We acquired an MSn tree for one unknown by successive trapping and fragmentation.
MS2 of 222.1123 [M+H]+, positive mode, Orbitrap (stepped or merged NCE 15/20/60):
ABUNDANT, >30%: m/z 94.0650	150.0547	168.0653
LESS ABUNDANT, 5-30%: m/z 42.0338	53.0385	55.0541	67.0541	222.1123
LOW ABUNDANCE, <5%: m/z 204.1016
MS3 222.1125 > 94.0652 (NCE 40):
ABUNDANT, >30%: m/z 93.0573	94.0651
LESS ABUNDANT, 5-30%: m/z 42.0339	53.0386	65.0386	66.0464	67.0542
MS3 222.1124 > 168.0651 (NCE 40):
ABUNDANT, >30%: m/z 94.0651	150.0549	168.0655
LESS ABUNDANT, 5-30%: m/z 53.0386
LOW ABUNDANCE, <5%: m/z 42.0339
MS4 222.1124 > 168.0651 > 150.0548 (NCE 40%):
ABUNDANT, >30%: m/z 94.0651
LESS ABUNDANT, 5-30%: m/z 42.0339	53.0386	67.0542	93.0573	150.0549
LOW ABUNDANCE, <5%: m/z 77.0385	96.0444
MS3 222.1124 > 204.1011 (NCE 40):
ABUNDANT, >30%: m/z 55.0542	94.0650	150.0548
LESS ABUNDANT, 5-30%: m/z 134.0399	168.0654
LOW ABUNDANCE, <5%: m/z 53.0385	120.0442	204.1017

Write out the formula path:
C12H16NO3+ -(C6H8O3)-> C6H8N+
C12H16NO3+ -(C4H6)-> C8H10NO3+ -(H2O)-> C8H8NO2+
C12H16NO3+ -(H2O)-> C12H14NO2+
Question: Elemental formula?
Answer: C12H15NO3
Question: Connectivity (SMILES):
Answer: Cc1cc(C)c(C(=O)O)c(OC2CCC2)n1
